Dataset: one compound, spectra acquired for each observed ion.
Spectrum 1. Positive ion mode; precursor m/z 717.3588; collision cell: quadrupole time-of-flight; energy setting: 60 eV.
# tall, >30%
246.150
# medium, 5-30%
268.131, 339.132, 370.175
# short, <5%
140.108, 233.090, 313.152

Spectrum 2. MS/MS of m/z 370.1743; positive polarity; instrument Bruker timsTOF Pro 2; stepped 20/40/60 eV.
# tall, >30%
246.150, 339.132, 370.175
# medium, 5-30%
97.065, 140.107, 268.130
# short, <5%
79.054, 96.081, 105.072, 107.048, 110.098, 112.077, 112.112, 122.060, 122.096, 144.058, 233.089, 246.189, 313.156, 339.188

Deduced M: 347.1848 from 717.3588 as [2M+Na]+, 347.1851 from 370.1743 as [M+Na]+.
Formula: C18H25N3O4
Fragments: from the [M+Na]+ precursor, 339.132 C17H20N2NaO4+, 268.130 C12H18N3O4+, 246.150 C15H20NO2+, 140.107 C8H14NO+, 97.065 C6H9O+
Smiles: CNC(=O)NC(=O)C(C)N1Cc2ccccc2OC2(CCOCC2)C1
